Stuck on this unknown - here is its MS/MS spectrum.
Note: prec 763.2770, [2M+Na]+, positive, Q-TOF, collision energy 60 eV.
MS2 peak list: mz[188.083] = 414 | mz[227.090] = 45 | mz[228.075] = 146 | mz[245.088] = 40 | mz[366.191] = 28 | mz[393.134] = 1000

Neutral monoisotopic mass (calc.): 370.1441
Assign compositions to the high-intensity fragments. 227.090 C10H12N4NaO+
Propose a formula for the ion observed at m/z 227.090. C10H12N4NaO+
What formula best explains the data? C19H19FN4O3
IHD? 12
Key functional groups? carboxylic acid; amide; benzene ring; pyrazole; pyrimidine; aryl fluoride
Molecular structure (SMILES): Cc1cc(C)n2nc(C)c(C(=O)NCC(C(=O)O)c3ccc(F)cc3)c2n1
